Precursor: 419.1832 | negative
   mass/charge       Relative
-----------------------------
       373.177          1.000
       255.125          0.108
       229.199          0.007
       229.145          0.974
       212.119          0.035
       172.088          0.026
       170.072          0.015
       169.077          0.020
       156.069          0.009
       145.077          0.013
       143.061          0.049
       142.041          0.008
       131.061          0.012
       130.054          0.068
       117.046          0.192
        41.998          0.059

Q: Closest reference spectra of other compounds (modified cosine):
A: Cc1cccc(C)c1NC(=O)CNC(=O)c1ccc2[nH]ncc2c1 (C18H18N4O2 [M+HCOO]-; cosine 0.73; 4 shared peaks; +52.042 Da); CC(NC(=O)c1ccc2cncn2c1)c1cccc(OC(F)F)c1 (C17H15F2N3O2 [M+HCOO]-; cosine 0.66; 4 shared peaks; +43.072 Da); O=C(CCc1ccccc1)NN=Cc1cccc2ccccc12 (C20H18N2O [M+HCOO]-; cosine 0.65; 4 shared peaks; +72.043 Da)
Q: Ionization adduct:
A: [M+HCOO]-
Q: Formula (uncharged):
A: C21H22N6O
Q: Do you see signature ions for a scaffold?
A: 41.998 = cyanate
Q: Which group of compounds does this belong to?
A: Benzenoids > Benzene and substituted derivatives > N-phenylureas
Q: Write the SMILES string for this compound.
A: c1ccc2nc(C3CC(NC(=O)Nc4ccc(C#N)cc4)CCN3C)[nH]c2c1
Q: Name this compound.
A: Glasdegib
Q: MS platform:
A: Orbitrap ID-X, MSn scans merged into one pseudo-MS2
Q: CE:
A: NCE 15/20/40/60 merged
